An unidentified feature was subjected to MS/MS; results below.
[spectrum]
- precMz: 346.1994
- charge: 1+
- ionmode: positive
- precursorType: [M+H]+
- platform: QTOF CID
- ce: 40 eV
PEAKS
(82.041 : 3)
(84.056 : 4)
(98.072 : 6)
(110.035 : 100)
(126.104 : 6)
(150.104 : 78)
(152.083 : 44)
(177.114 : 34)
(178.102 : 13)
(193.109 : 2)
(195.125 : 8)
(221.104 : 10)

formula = C16H23N7O2
smiles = C1(=O)C(NC(=O)Nc2ccn(C(C)C)n2)CCCN1c1ccn(C)n1
name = 1-[1-(1-methyl-1H-pyrazol-3-yl)-2-oxopiperidin-3-yl]-3-[1-(propan-2-yl)-1H-pyrazol-3-yl]urea
